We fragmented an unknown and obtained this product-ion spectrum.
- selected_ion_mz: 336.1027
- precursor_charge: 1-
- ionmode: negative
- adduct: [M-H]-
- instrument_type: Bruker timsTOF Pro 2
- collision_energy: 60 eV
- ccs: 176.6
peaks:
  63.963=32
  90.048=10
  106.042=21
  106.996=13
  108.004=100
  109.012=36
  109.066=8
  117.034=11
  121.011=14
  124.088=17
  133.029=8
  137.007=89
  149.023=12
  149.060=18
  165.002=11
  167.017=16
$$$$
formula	C15H19N3O4S
smiles	COC(=O)c1cccc(S(=O)(=O)Nc2c(C)c(C)nn2C)c1C
